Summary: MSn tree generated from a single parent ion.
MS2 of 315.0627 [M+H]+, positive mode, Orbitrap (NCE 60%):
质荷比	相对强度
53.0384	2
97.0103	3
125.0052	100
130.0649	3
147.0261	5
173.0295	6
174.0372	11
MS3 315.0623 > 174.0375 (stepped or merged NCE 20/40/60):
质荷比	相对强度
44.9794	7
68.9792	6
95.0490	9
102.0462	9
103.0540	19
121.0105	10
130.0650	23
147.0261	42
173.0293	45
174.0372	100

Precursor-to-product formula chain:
C16H15N2OS2+ -(C6H7NOS)-> C10H8NS+
Formula	C16H14N2OS2
Smiles	Cc1ccc(C(=O)NCc2cncc(-c3cccs3)c2)s1
